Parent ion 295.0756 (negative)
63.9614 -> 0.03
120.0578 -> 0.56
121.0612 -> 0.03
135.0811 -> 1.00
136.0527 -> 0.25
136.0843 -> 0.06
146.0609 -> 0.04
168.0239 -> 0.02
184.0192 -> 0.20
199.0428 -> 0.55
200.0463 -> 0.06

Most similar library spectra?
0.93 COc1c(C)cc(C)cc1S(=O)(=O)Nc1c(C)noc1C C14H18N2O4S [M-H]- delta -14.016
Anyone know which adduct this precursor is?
[M-H]-
Which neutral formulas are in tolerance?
C13H16N2O4S (-0.7 ppm), C13H13F5O2 (-2.3 ppm), C15H17ClO4 (+4.5 ppm); 50 CHNOPSFCl formulas within 10 ppm
Which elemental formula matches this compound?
C13H16N2O4S
Can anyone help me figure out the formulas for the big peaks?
199.0428 C9H11O3S-, 184.0192 C8H8O3S-, 135.0811 C9H11O-, 120.0578 C8H8O-, 63.9614 O2S-
Substructures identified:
methoxy; sulfonamide; benzene ring
Can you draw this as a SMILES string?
COc1cc(C)c(S(=O)(=O)Nc2nocc2C)cc1C
Instrument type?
Bruker timsTOF Pro 2
CE:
40 eV
Collision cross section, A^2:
180.0
